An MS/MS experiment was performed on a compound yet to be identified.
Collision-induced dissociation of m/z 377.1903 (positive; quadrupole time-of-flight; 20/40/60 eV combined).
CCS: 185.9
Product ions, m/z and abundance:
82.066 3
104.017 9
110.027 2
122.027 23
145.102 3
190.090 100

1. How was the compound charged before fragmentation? [M+H]+
2. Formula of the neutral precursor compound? C20H28N2O3S
3. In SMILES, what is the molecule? C1CN(C(=O)NC2CCc3ccccc3CC2)CCC2(CCC2)S1(=O)=O
